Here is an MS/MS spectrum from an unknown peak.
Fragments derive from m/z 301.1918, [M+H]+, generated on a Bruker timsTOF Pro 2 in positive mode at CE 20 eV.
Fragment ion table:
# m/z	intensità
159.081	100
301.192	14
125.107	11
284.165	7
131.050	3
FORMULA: C18H24N2O2
SMILES: NC(=O)C1CCCC(NC(=O)c2ccc(C3CCC3)cc2)C1
